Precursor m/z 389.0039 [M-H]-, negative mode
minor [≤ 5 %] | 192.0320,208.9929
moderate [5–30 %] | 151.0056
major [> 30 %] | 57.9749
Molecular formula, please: C17H12Cl2N4OS. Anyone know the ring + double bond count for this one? 13. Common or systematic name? 1,7-bis(4-chlorophenyl)-2-thioxo-1,2,3,7-tetrahydro[1,2,4]triazolo[1,5-a]pyrazin-6(5H)-one. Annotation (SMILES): O=C1CN2NC(=S)N(c3ccc(Cl)cc3)C2=CN1c1ccc(Cl)cc1. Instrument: Orbitrap ID-X. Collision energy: 60% (normalized).
